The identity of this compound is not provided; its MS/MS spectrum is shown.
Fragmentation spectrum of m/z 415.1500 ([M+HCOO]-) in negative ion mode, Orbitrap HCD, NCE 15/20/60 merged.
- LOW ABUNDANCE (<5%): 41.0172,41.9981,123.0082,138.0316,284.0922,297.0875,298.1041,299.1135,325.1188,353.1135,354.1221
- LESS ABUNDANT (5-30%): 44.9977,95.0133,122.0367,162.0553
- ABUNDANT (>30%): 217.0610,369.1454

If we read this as [M+HCOO]-, the neutral should be 415.1500 - 44.9982 = 370.1518 Da.
45 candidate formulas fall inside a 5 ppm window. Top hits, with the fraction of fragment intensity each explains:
C14H23N6O4P -0.1 ppm, 98%
C15H23ClN6O3 -0.6 ppm, 94%
C20H22N2O5 -2.9 ppm, 99%
C13H22N8O3S -4.8 ppm, 98%
Tied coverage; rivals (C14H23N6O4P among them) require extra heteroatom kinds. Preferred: C20H22N2O5, -2.9 ppm, RDBE 11.
Interpreting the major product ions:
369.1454 C20H21N2O5-, loss of formic acid from the adduct (CH2O2)
297.0875 C16H13N2O4-, loss of C5H10O3
217.0610 C11H9N2O3-, loss of C10H14O4
162.0553 C9H8NO2-, loss of C12H15NO5
122.0367 C7H6O2-, loss of C14H17N2O5
Explained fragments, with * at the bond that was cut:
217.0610 *Oc1cc(NC(*)=O)ccc1N1CCCC1=O
Correct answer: c1(OC)cc(OC)cc(C(=O)Nc2ccc(N3CCCC3=O)c(OC)c2)c1 with formula C20H22N2O5
